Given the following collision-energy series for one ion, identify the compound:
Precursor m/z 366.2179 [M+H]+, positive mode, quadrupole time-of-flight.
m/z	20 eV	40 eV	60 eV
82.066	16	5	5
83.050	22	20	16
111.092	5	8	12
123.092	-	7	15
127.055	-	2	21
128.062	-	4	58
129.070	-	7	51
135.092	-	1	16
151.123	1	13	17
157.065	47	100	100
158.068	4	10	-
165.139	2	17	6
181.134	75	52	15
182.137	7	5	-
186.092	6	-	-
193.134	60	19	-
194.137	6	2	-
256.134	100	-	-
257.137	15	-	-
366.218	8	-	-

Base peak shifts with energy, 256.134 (C16H18NO2+) first, then 157.065 (C11H9O+) at the top of the ramp.
Fragments: 256.134 C16H18NO2+; 193.134 C11H17N2O+; 181.134 C10H17N2O+; 165.139 C10H17N2+; 157.065 C11H9O+; 151.123 C9H15N2+; 135.092 C8H11N2+; 129.070 C10H9+
Formula: C22H27N3O2
Smiles: n1c(C)c(C2OCCC2CNC(=O)c2ccc3c(c2)CCC=C3)c(C)n1C
